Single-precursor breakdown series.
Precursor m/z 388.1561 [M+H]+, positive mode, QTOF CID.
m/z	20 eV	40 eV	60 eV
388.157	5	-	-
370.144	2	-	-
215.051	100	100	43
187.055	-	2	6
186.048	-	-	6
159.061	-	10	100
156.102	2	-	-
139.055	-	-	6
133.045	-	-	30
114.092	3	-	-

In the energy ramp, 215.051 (C13H8FO2+) starts as the base peak and 159.061 (C11H8F+) ends as it.
{"fragments": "215.051 C13H8FO2+, 159.061 C11H8F+", "formula": "C21H22FNO5", "smiles": "c1ccc(F)cc1Oc1ccc(C(=O)N(CCC(=O)O)C2CCOCC2)cc1"}
